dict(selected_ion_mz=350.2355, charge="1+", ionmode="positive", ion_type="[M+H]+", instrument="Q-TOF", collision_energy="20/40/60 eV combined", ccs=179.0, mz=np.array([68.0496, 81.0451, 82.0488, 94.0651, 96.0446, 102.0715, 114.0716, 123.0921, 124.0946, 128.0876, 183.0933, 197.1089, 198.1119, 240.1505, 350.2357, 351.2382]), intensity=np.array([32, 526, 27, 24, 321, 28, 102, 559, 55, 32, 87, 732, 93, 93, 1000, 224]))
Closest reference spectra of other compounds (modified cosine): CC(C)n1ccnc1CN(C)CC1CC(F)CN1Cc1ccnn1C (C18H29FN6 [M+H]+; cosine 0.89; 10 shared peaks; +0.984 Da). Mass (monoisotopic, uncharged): 349.2278. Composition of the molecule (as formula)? C18H28FN5O. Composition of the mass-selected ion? C18H29FN5O+. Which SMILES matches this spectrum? Cc1cc(CN2CC(F)CC2CN(C)Cc2nccn2C(C)C)on1.
